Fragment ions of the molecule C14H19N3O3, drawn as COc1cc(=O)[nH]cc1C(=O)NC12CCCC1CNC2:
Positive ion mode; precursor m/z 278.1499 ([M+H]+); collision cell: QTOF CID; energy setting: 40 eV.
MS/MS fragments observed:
81.071 87 C6H9+
93.070 132 C7H9+
110.097 181 C7H12N+
124.113 999
127.124 99 C7H15N2+
138.020 234 C6H4NO3+
141.140 232
152.035 719 C7H6NO3+
